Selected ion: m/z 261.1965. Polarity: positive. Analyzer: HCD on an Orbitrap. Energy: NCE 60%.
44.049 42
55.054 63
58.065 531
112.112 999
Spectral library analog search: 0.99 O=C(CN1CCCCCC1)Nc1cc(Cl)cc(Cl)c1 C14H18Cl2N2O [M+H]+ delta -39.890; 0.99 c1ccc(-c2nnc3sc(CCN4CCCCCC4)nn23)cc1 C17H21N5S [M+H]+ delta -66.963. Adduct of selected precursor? [M+H]+. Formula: C16H24N2O. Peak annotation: 112.112 C7H14N+; 58.065 C3H8N+; 55.054 C4H7+; 44.049 C2H6N+. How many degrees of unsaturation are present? 6. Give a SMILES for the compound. Cc1cccc(C)c1NC(=O)CN1CCCCCC1. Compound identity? Pincainide.
